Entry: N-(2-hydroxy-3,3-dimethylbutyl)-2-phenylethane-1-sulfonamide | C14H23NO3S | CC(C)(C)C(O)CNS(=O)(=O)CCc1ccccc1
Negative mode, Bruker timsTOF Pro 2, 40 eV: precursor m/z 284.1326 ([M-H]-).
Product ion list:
ions = [(116.1081, 1.000, "C6H14NO-"), (114.0920, 0.851, "C6H12NO-"), (64.9709, 0.163, "HO2S-"), (79.9807, 0.068, "H2NO2S-"), (75.9871, 0.062, "CH2NOS-"), (63.9624, 0.060, "O2S-")]
Ion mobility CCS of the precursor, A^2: 173.1
